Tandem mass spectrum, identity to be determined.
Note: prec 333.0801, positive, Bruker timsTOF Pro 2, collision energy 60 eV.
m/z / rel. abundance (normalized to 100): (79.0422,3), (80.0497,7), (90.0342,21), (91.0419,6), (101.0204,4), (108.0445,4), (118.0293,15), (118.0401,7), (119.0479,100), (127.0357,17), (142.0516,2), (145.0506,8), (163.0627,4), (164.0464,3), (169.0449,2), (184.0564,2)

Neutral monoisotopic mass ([M+H]+): 333.0801 - 1.0073 = 332.0728 Da
Mass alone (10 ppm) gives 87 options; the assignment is C15H10F2N4O3, error +2.2 ppm, RDBE 12.
Interpretation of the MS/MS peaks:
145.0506 C7H5N4+, loss of C8H6F2O3
127.0357 C7H5F2+, loss of C8H6N4O3
118.0401 C6H4N3+, loss of C9H7F2NO3
Substructure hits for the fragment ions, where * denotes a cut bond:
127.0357 *C(*)c1cc(F)ccc1F
118.0401 *c1ccc2[nH]nnc2c1
Output: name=2-[(1H-1,2,3-benzotriazol-5-yl)formamido]-2-(2,5-difluorophenyl)acetic acid; formula=C15H10F2N4O3; smiles=O=C(NC(C(=O)O)c1cc(F)ccc1F)c1ccc2[nH]nnc2c1
